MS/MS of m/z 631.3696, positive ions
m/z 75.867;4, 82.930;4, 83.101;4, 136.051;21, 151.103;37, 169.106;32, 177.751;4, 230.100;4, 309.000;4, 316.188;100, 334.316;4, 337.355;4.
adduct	[2M+H]+
formula	C15H21N7O
fragments	316.188 C15H22N7O+, 136.051 C6H6N3O+
smiles	Cc1nnc2n1CC(C(=O)Nc1ccc(N(C)C)nc1)N(C)C2
instrument	Bruker timsTOF Pro 2
collision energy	60 eV
ccs	236.1
